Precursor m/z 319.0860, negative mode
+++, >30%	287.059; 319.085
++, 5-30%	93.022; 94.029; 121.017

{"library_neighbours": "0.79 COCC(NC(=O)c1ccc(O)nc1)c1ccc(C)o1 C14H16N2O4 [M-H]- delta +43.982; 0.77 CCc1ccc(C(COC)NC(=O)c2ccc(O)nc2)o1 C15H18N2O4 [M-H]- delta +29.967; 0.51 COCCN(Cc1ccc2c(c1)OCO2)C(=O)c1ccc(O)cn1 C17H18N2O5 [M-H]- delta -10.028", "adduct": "[M-H]-", "neutral_mass": "320.0928", "formula": "C16H17ClN2O3", "smiles": "c1cc(C(COC)N(C)C(=O)c2ccc(O)nc2)ccc1Cl", "instrument": "Bruker timsTOF Pro 2", "collision_energy": "stepped 20/40/60 eV", "ccs": "186.3"}
